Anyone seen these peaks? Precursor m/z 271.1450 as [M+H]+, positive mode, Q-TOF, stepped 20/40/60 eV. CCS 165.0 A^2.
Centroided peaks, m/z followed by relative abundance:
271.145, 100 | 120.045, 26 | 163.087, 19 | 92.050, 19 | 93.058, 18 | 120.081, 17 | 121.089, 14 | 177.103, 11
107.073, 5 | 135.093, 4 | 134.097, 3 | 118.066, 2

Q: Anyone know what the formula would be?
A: C16H18N2O2
Q: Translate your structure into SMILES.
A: Cc1ncccc1C(=O)NCC(C)Oc1ccccc1
